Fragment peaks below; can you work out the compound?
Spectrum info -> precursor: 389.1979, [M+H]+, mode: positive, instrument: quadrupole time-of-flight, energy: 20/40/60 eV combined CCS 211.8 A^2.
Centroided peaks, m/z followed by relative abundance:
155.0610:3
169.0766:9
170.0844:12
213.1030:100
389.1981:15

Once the [M+H]+ adduct is accounted for, M = 389.1979 - 1.0073 = 388.1906 Da.
formula_candidates=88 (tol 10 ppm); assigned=C23H24N4O2; error=+1.8 ppm; rdbe=14
Fragments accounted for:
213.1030 C13H13N2O+, loss of C10H12N2O
170.0844 C11H10N2+, loss of C12H15N2O2
169.0766 C11H9N2+, loss of C12H16N2O2
Which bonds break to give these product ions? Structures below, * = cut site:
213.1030 *C(=O)c1cc(C)n(-c2cc(C)cc(C)c2)n1
In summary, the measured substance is Cc1cc(C)cc(-n2nc(C(=O)Nc3ccc4c(c3)C(=O)N(C)CC4)cc2C)c1, of composition C23H24N4O2.
